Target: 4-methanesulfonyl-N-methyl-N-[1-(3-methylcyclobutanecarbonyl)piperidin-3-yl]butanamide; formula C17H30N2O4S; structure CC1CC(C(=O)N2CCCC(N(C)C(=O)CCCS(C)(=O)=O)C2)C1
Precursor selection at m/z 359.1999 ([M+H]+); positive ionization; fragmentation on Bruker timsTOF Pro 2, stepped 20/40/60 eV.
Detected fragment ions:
69.071 [0.03] [C5H9+]
84.082 [0.71] [C5H10N+]
97.065 [0.03] [C6H9O+]
115.124 [0.02] [C6H15N2+]
121.032 [0.11] [C4H9O2S+]
138.092 [0.03] [C8H12NO+]
149.027 [0.04] [C5H9O3S+]
180.139 [0.22] [C11H18NO+]
211.181 [0.44] [C12H23N2O+]
232.101 [0.03] [C10H18NO3S+]
263.143 [0.33] [C11H23N2O3S+]
359.201 [1.00] [C17H31N2O4S+]
Ion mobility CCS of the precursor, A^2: 180.1
